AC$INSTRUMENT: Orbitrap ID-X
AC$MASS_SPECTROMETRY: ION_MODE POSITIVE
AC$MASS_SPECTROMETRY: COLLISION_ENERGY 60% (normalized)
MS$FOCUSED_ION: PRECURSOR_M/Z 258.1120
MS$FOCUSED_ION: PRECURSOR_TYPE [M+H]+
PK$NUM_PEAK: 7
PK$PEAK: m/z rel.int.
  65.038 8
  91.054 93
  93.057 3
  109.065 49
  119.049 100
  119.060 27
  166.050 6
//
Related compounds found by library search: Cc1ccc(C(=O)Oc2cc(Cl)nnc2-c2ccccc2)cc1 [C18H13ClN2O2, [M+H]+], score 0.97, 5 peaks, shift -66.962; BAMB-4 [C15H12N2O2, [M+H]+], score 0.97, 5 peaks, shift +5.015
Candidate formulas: C10H16ClN5O (+1.5 ppm), C15H15NO3 (-1.8 ppm), C6H17FN5O3P (-2.3 ppm), C7H17ClFN5O2 (-2.9 ppm); 11 CHNOPSFCl formulas within 5 ppm
Suggest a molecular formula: C15H15NO3
What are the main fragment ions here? 119.049 C8H7O+; 91.054 C7H7+; 65.038 C5H5+
Likely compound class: Carbonyl compounds
Structural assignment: Cc1ccc(C(=O)c2ccc(CC(=O)O)n2C)cc1
Known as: tolmetin
